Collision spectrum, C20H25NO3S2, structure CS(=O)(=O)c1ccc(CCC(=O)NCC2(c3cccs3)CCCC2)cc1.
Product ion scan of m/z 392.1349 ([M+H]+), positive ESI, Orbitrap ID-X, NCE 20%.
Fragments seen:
(81.0697, 7) C6H9+
(97.0104, 37) C5H5S+
(98.0962, 23) C6H12N+
(151.0573, 2) C9H11S+
(153.0730, 7) C9H13S+
(165.0731, 100) C10H13S+
(182.0997, 36) C10H16NS+
(211.0418, 2) C10H11O3S+
(228.0688, 16) C10H14NO3S+
(240.0687, 8) C11H14NO3S+
(308.1316, 51) C16H22NO3S+
(392.1342, 60) C20H26NO3S2+
